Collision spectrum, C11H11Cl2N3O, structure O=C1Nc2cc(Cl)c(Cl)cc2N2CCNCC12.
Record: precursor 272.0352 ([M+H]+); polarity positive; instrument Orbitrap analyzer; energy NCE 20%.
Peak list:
peak_mz = [58.0650, 198.9825, 199.9904, 200.9982, 244.0404, 272.0353]
y = [366, 29, 24, 21, 431, 999]
ann = ["C3H8N+", "C8H5Cl2N2+", "", "C8H7Cl2N2+", "C10H12Cl2N3+", "C11H12Cl2N3O+"]
